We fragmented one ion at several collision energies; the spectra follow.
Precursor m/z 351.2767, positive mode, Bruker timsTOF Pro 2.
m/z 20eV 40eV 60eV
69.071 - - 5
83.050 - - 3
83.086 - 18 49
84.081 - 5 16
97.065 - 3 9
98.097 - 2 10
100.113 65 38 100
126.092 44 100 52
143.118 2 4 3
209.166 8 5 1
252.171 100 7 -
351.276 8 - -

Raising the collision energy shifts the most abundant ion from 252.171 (C13H22N3O2+) to 100.113 (C6H14N+).
1. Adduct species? [M+H]+
2. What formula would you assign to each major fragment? 252.171 C13H22N3O2+, 126.092 C7H12NO+, 100.113 C6H14N+, 84.081 C5H10N+, 83.086 C6H11+
3. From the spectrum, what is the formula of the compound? C19H34N4O2
4. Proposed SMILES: CC1CCN(C(=O)NCC(NC(=O)N2CCC(C)CC2)C2CC2)CC1
